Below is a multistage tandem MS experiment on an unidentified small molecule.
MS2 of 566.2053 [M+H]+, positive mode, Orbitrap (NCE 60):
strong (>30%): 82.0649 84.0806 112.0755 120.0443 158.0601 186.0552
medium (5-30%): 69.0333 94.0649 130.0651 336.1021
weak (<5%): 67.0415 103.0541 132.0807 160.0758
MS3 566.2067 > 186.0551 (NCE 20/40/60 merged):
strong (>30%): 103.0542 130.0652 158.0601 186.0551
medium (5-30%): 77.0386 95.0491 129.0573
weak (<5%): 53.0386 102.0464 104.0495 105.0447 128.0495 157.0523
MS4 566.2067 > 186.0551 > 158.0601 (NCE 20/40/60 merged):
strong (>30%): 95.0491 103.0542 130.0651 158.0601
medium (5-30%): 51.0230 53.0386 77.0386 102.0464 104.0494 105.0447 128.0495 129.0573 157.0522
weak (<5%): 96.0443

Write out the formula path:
C31H29ClN7O2+ -(C20H21ClN6)-> C11H8NO2+ -(CO)-> C10H8NO+
{"formula": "C31H28ClN7O2", "smiles": "c1(Nc2ncc(Cl)c(-c3c[nH]c4ccccc34)n2)cccc(NC(=O)c2ccc(NC(=O)C=CCN(C)C)cc2)c1", "name": "THZ1"}
